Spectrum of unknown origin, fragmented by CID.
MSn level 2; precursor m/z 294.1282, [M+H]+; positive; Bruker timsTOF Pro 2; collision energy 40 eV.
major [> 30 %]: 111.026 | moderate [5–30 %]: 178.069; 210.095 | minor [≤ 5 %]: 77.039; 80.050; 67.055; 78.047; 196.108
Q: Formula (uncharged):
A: C14H19N3O2S
Q: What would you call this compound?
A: 5-[(2R,4R)-4-methoxy-1-[2-(thiophen-2-yl)ethyl]pyrrolidin-2-yl]-3-methyl-1,2,4-oxadiazole
Q: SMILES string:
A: c1(C)noc(C2CC(OC)CN2CCc2cccs2)n1
